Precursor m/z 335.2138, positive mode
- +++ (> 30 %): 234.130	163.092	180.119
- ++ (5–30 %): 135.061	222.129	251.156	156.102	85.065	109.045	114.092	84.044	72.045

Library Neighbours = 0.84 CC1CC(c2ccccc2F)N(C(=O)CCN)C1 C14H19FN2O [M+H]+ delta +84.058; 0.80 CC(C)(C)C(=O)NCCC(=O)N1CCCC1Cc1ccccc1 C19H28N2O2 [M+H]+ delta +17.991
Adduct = [M+H]+
Candidate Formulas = C19H27FN2O2 (+2.6 ppm), C11H26N8O4 (-3.5 ppm), C22H26N2O (+6.0 ppm); 22 CHNOPSFCl formulas within 10 ppm
Formula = C19H27FN2O2
Diagnostic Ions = 109.045 = fluorobenzyl
Smiles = CC(C)CC(=O)NCCC(=O)N1CCC(C)C1c1cccc(F)c1
Name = N-{3-[2-(3-fluorophenyl)-3-methylpyrrolidin-1-yl]-3-oxopropyl}-3-methylbutanamide
Instrument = Bruker timsTOF Pro 2
Collision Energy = 40 eV
Ccs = 183.7
